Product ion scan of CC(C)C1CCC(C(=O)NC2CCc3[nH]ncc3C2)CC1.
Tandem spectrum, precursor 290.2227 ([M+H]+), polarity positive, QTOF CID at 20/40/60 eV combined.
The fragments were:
(290.223,89%)
(170.155,7%)
(138.103,68%)
(125.133,11%)
(121.077,100%)
(106.053,3%)
(104.050,4%)
(94.066,27%)
(93.058,3%)
(83.086,6%)
(81.058,4%)
(81.046,7%)
(80.050,6%)
(77.039,11%)
(69.071,4%)
CCS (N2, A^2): 183.5
